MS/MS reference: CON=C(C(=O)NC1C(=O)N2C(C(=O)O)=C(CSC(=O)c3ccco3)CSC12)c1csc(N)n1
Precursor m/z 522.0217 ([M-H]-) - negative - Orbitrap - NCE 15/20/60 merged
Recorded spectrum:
| m/z | rel. int. | ion |
|---|---|---|
| 57.9753 | 4 | CNS- |
| 67.0185 | 14 | C4H3O- |
| 98.9907 | 9 | C4H3OS- |
| 110.0067 | 5 | C5H4NS- |
| 126.9855 | 100 | C5H3O2S- |
| 208.0051 | 3 |  |
| 239.0237 | 12 |  |
| 257.0163 | 10 |  |
| 316.0497 | 4 |  |
| 319.0189 | 4 |  |
| 350.0375 | 8 |  |
| 394.0273 | 12 |  |
